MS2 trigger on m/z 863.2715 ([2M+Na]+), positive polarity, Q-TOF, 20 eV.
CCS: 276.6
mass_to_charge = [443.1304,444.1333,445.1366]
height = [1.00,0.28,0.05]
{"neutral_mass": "420.1409", "formula": "C20H19F3N4O3"}
